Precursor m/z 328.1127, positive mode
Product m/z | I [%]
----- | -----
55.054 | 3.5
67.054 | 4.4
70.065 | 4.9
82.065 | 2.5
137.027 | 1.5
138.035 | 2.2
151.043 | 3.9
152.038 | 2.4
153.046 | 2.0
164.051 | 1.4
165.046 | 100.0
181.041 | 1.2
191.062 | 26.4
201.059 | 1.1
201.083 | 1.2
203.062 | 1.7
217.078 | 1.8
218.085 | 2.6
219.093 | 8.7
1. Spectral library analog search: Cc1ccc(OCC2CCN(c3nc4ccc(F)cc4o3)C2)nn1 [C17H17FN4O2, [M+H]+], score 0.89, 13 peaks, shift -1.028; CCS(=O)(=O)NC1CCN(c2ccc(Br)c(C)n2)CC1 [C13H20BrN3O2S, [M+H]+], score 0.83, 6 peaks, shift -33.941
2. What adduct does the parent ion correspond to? [M+H]+
3. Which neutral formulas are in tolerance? C14H18FN3O3S (+0.4 ppm), C14H15F6NO (-1.1 ppm), C17H14F5N (+2.4 ppm); 26 CHNOPSFCl formulas within 5 ppm
4. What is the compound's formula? C14H18FN3O3S
5. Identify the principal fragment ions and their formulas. 219.093 C12H12FN2O+, 191.062 C10H8FN2O+, 165.046 C8H6FN2O+
6. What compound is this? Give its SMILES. CN(C1CCN(c2nc3ccc(F)cc3o2)CC1)S(C)(=O)=O
7. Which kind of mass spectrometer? Orbitrap ID-X
8. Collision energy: 60% (normalized)
